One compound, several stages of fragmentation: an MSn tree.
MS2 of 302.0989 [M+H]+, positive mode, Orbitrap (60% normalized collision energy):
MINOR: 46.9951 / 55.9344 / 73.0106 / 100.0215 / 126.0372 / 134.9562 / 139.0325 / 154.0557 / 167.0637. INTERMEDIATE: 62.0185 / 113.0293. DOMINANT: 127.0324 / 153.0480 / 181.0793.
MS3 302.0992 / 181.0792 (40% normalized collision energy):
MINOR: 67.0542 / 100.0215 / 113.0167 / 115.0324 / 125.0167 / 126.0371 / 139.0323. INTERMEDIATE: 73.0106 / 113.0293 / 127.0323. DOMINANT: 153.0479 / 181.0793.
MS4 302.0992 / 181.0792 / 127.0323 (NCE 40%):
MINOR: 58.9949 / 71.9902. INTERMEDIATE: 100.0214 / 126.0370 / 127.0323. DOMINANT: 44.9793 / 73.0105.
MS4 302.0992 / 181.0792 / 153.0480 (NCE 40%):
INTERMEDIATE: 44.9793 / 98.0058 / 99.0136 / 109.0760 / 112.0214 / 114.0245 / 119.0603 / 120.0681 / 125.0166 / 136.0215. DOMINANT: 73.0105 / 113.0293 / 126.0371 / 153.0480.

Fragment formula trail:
C12H20N3O2S2+, minus C3H7NO2S gives C9H13N2S+, minus C4H6 gives C5H7N2S+
C12H20N3O2S2+, minus C3H7NO2S gives C9H13N2S+, minus C2H4 gives C7H9N2S+
Formula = C12H19N3O2S2
Smiles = c1(C)cnc(N2CCCC(NS(=O)(=O)C3CC3)C2)s1
Name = N-[1-(5-methyl-1,3-thiazol-2-yl)piperidin-3-yl]cyclopropanesulfonamide
